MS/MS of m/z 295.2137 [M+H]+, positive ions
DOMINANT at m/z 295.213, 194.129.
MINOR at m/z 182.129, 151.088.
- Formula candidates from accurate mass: C8H26N10S (+0.5 ppm), C15H26N4O2 (+2.9 ppm), C10H24F2N8 (-9.4 ppm); 10 CHNOPSFCl formulas within 10 ppm
- Molecular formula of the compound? C15H26N4O2
- Major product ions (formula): 194.129 C10H16N3O+
- Substructures: amide, tertiary amine, piperazine
- Resolved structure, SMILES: Cc1cc(CN2CCN(CCC(=O)NC(C)C)CC2)on1
- Which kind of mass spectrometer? Bruker timsTOF Pro 2
- Collision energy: 20 eV
- Collision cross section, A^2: 178.3
